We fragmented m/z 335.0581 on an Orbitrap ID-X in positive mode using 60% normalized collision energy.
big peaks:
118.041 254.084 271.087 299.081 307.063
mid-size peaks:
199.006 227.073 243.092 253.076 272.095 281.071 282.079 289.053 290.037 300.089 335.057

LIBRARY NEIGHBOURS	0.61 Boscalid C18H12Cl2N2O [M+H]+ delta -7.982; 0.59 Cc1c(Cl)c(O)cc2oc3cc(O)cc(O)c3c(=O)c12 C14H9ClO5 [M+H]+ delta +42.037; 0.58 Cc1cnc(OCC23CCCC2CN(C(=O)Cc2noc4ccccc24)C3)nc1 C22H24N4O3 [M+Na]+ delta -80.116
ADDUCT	[M+H]+
NEUTRAL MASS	334.0509
CANDIDATE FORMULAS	C19H11ClN2O2 (-0.2 ppm), C14H12Cl2N6 (+2.3 ppm), C11H14F4O5S (+3.0 ppm), C10H20Cl2N2O4S (-3.8 ppm), C13H15FO7S (-4.3 ppm); 53 CHNOPSFCl formulas within 5 ppm
FORMULA	C19H11ClN2O2
GROUPS	nitrile, benzene ring, pyridine, aryl chloride
SMILES	N#Cc1c(-c2ccccc2Cl)c2c([nH]c1=O)-c1ccccc1OC2
